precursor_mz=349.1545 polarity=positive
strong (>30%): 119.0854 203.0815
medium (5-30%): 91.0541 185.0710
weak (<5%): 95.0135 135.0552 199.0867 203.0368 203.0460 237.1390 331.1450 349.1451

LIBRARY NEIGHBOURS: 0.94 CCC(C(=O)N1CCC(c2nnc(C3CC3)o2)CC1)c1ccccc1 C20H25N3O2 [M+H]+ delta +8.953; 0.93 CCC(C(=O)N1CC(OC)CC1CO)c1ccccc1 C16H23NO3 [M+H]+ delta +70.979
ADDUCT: [M+H]+
NEUTRAL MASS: 348.1474
CANDIDATE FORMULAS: C21H20N2O3 (-0.5 ppm), C18H24ClF3O (+1.3 ppm), C16H21ClN6O (+2.0 ppm), C14H26ClN4O2P (-2.8 ppm); 31 CHNOPSFCl formulas within 5 ppm
FORMULA: C21H20N2O3
FRAGMENTS: 203.0815 C11H11N2O2+, 185.0710 C11H9N2O+, 119.0854 C9H11+
GROUPS: amide, benzene ring, furan
SMILES: CCC(C(=O)Nc1ccccc1NC(=O)c1ccco1)c1ccccc1
INSTRUMENT: Orbitrap ID-X
COLLISION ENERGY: NCE 20%
